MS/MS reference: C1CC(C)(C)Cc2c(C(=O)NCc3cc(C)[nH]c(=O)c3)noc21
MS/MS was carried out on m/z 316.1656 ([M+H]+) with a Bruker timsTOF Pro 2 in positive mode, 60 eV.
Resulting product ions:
intense (over 30%) | 77.0392, 91.0549, 92.0501, 94.0656, 104.0502, 105.0575, 119.0609, 123.0684, 147.0558, 165.0665
moderate (5 to 30%) | 79.0546, 109.0528
Collision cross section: 187.5
